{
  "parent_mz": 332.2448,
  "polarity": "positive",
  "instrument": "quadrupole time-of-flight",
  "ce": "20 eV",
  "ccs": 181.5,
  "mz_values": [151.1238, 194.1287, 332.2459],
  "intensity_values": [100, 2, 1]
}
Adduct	[M+H]+
Formula	C18H29N5O
Fragments	151.1238 C9H15N2+
Name	(2S,3S)-N-[(3,5-diethyl-1-methyl-1H-pyrazol-4-yl)methyl]-2-(1-methyl-1H-imidazol-2-yl)oxan-3-amine
Smiles	c1(C2OCCCC2NCc2c(CC)nn(C)c2CC)nccn1C
